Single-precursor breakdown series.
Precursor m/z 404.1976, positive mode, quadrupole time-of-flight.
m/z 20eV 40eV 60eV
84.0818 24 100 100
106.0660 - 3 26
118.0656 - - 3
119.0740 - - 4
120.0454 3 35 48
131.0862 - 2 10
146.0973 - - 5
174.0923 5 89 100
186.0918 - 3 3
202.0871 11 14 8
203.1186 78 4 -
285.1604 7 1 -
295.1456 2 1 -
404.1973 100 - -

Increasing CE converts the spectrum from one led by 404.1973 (C24H26N3O3+) to one led by 174.0923 (C11H12NO+).
Q: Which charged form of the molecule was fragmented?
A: [M+H]+
Q: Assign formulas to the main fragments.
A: 203.1186 C12H15N2O+, 202.0871 C12H12NO2+, 174.0923 C11H12NO+, 131.0862 C10H11+, 120.0454 C7H6NO+, 106.0660 C7H8N+, 84.0818 C5H10N+
Q: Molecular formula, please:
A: C24H25N3O3
Q: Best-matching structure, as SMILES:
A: O=C1CCCN1c1ccc(CC(=O)N2CCCCC2c2nc3ccccc3o2)cc1
Q: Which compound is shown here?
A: 1-(4-{2-[2-(1,3-benzoxazol-2-yl)piperidin-1-yl]-2-oxoethyl}phenyl)pyrrolidin-2-one
